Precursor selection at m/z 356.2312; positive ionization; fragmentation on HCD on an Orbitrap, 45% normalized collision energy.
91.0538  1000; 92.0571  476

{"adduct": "[M+Na]+", "formula": "C19H31N3O2", "fragments": "91.0538 C7H7+", "smiles": "CC(C)c1noc(C2(NC(=O)CCC3CCCC3)CCCCC2)n1"}
